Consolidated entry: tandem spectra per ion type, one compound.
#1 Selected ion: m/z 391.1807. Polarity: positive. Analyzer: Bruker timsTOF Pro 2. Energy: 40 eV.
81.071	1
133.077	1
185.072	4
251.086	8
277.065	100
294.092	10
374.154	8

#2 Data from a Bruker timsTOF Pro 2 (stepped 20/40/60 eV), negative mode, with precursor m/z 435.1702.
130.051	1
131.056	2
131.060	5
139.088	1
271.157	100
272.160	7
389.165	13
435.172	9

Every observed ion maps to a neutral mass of 390.1734 from 391.1807 as [M+H]+, 390.1720 from 435.1702 as [M+HCOO]-.
1. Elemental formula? C19H26N4O3S
2. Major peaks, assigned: from the [M+HCOO]- precursor, 389.165 C19H25N4O3S-, 271.157 C15H19N4O-, 131.060 C8H7N2-
3. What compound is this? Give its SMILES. Cc1nc2cc(C(=O)NC3CCCCC3N)ccc2n1C1CCS(=O)(=O)C1
